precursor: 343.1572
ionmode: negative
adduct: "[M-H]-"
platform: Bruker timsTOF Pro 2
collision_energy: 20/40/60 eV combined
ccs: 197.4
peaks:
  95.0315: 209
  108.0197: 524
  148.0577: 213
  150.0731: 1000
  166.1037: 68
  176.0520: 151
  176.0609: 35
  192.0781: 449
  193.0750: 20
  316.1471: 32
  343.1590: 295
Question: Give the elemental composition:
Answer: C18H21FN4O2
Question: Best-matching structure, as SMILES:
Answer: N(C(=O)NC1CC1c1cccc(F)c1)c1cnn(CC2CCCO2)c1
